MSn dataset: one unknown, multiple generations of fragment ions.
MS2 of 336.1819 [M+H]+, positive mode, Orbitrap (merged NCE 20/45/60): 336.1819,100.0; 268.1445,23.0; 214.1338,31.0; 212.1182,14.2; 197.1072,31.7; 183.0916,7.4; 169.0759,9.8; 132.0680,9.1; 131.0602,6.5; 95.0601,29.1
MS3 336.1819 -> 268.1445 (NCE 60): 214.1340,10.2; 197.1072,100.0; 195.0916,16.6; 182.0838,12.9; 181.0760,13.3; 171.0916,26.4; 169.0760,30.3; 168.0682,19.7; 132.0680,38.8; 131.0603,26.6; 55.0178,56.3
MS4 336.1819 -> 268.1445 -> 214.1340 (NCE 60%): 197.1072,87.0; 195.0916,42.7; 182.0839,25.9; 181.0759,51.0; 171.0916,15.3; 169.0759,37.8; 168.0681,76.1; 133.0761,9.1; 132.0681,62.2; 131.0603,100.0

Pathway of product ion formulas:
C19H22N5O+ -(C3H4N2)-> C16H18N3O+ -(C3H2O)-> C13H16N3+
Composition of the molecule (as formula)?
C19H21N5O
Propose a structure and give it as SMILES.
CC(C(=O)N1CCC(c2ccc3cccnc3n2)CC1)n1cccn1
